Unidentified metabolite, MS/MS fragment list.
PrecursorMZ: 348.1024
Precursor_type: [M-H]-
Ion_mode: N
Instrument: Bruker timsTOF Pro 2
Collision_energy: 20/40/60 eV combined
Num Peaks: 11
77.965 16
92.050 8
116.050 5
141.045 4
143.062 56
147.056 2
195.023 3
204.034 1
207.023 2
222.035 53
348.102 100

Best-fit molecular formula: C16H19N3O4S. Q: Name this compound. 1-methyl-2-(1-phenyl-1H-pyrazole-4-sulfonamido)cyclopentane-1-carboxylic acid. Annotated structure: CC1(C(=O)O)CCCC1NS(=O)(=O)c1cnn(-c2ccccc2)c1.
